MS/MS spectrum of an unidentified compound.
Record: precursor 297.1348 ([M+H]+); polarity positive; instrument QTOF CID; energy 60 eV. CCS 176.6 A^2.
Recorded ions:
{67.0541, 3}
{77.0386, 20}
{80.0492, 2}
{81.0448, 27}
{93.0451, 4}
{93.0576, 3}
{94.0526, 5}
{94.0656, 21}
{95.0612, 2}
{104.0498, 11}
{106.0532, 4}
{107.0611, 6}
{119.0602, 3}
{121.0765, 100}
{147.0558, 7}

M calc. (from [M+H]+): 297.1348 - 1.0073 = 296.1275 Da
Taking C16H16N4O2 from the 30 candidates at 10 ppm (+0.7 ppm error, RDBE 11).
Assign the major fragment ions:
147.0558 C8H7N2O+, loss of C8H10N2O
121.0765 C7H9N2+, loss of C9H8N2O2
107.0611 C6H7N2+, loss of C10H10N2O2
104.0498 C7H6N+, loss of C9H11N3O2
94.0656 C6H8N+, loss of C10H9N3O2
94.0526 C5H6N2+, loss of C11H11N2O2
93.0451 C5H5N2+, loss of C11H12N2O2
81.0448 C4H5N2+, loss of C12H12N2O2
77.0386 C6H5+, loss of C10H12N4O2; phenyl
Candidate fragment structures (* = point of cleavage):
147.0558 *c1ccc(-c2noc(*)n2)cc1
121.0765 *C1CCn2cncc2C1
107.0611 *CCn1cncc1C*
77.0386 *c1ccc(*)cc1
Confirmed: COc1ccc(-c2noc(C3CCn4cncc4C3)n2)cc1 (C16H16N4O2).
